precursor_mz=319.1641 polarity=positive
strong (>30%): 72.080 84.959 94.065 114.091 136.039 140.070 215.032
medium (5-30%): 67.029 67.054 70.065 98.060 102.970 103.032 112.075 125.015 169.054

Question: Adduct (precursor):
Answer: [M+H]+
Question: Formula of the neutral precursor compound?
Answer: C17H22N2O4
Question: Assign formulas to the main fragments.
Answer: 140.070 C7H10NO2+, 136.039 C7H6NO2+, 114.091 C6H12NO+, 98.060 C5H8NO+, 94.065 C6H8N+, 72.080 C4H10N+, 70.065 C4H8N+, 67.029 C3H3N2+
Question: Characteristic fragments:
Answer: 70.065 = pyrrolinium (proline/pyrrolidine immonium)
Question: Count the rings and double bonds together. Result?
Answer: 8
Question: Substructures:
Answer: imide, tertiary amine, benzene ring, morpholine
Question: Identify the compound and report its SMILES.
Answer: CCCOc1ccccc1N1C(=O)CC(N2CCOCC2)C1=O
Question: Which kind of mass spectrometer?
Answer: Orbitrap ID-X
Question: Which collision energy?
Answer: NCE 60
